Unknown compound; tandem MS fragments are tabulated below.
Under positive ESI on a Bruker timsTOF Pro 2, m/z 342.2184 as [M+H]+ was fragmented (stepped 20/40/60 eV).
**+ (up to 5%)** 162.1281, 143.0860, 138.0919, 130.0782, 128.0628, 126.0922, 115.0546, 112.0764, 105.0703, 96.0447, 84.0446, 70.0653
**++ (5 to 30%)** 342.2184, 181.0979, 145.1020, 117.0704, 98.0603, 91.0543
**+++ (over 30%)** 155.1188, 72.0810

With [M+H]+ as the ion type, we get M = 342.2184 - 1.0073 = 341.2111.
10 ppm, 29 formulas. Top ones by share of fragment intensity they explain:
C17H28FN3O3 -1.0 ppm, 97%
C20H27N3O2 +2.3 ppm, 100%
C13H24FN9O +6.9 ppm, 97%
The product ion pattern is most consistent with C20H27N3O2 (mass error +2.3 ppm, RDBE 9).
My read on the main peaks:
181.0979 C9H13N2O2+, loss of C11H15N
155.1188 C8H15N2O+, loss of C12H13NO
145.1020 C11H13+, loss of C9H15N3O2
117.0704 C9H9+, loss of C11H19N3O2
98.0603 C5H8NO+, loss of C15H20N2O
91.0543 C7H7+, loss of C13H21N3O2; benzyl/tropylium
72.0810 C4H10N+, loss of C16H18N2O2
Hence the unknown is O=C(NCCC1Cc2ccccc2C1)NCC1CC(=O)N(C2CC2)C1, corresponding to C20H27N3O2.
Be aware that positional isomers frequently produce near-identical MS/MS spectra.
